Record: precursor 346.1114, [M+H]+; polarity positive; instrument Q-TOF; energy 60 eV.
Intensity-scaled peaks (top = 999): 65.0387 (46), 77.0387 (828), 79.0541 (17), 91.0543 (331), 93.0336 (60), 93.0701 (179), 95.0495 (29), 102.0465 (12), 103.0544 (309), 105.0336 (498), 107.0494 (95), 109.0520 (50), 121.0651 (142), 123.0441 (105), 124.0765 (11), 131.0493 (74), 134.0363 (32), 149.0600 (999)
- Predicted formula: C18H19NO4S
- What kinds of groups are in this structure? amide; methoxy; thioether; benzene ring
- SMILES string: c1(NC(=O)CSCc2cccc3c2OCCO3)ccccc1OC
